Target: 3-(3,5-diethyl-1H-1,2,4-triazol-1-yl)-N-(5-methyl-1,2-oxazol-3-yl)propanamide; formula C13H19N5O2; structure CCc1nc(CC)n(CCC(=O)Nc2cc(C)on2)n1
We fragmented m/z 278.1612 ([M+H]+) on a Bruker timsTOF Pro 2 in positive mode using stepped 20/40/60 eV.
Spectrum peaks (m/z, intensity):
strong (>30%): 126.103 153.067 278.162
medium (5-30%): 180.114 99.056 111.056 111.080 125.035 135.056
weak (<5%): 69.992 108.045 71.060
Collision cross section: 166.2
